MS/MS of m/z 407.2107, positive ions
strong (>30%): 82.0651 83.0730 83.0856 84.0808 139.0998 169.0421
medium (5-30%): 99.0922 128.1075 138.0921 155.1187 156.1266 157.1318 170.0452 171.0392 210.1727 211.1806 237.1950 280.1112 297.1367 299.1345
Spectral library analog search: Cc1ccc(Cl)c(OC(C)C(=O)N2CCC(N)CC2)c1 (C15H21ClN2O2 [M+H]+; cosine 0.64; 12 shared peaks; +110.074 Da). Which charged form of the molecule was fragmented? [M+H]+. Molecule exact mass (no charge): 406.2023. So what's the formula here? C22H31ClN2O3. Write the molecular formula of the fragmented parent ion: C22H32ClN2O3+. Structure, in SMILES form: Cc1cc(Cl)ccc1OC(C)C(=O)N1CCC(NC(=O)C2CCCCC2)CC1. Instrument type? Bruker timsTOF Pro 2. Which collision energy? 40 eV. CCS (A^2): 199.6.
